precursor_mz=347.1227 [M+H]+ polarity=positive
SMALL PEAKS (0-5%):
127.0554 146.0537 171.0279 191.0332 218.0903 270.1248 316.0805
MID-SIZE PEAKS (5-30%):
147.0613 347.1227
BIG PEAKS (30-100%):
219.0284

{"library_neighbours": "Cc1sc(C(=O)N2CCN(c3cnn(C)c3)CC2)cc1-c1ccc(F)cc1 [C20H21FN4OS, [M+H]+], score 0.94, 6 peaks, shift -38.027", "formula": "C18H19FN2O2S", "precursor_ion": "C18H20FN2O2S+", "neutral_losses": "CH5N (methylamine) to 316.0805", "smiles": "Cc1sc(C(=O)NC2CCC(=O)N(C)C2)cc1-c1ccc(F)cc1", "instrument": "Bruker timsTOF Pro 2", "collision_energy": "20/40/60 eV combined", "ccs": "190.2"}
